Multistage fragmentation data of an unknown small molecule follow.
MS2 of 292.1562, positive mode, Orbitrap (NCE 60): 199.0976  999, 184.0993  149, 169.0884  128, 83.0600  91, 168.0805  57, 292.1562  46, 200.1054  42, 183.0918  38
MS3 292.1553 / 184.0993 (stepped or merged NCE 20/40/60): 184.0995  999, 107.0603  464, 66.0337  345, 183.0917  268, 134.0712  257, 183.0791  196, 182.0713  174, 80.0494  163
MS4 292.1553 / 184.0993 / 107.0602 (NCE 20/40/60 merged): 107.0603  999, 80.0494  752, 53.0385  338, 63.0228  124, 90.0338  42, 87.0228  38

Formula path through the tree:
C17H18N5+, minus C5H6N3 gives C12H12N2+, minus C6H5 gives C6H7N2+
Q: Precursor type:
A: [M+H]+
Q: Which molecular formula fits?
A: C17H17N5
Q: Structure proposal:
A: Cc1cc(N)nc(Nc2ccc(Nc3ccccc3)cc2)n1
